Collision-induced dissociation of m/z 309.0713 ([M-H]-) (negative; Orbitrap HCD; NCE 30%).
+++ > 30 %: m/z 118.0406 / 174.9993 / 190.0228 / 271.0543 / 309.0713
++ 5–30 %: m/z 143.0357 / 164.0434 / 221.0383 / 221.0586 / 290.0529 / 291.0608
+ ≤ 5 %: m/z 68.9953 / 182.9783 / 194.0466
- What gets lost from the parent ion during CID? H2O (water) to 291.0608
- Molecular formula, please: C12H9F3N6O
- Output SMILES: N(C(=O)c1ccc2nncn2c1)c1cn(C)nc1C(F)(F)F
